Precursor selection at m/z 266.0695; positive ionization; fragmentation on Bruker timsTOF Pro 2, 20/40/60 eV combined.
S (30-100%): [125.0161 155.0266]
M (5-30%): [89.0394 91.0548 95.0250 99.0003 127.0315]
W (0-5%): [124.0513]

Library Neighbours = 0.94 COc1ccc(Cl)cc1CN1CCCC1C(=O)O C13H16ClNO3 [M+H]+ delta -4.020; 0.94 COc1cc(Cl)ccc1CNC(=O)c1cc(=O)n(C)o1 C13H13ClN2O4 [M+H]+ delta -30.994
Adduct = [M+H]+
Formula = C12H12ClN3O2
Smiles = c1(CNC(=O)c2cc[nH]n2)c(Cl)cccc1OC
